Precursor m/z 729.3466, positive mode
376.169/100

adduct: [2M+Na]+
formula: C19H25F2NO3
fragments: 376.169 C19H25F2NNaO3+
rdbe: 7
instrument: Bruker timsTOF Pro 2
collision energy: 40 eV
